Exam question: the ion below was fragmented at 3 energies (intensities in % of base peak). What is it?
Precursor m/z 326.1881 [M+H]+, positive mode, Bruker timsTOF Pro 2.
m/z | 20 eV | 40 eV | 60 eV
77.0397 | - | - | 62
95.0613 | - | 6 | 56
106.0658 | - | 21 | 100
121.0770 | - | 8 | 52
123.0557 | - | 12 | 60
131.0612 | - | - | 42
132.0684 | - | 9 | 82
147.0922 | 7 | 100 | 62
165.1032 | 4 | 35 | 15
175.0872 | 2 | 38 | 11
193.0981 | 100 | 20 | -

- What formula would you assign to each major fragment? 147.0922 C9H11N2+; 132.0684 C8H8N2+; 123.0557 C6H7N2O+; 106.0658 C4H9FNO+; 77.0397 C3H6FO+
- Molecular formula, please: C16H24FN3O3
- Deduced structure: Cn1cc(C(=O)N2CCCC(F)(CO)C2)c(C2CCOCC2)n1
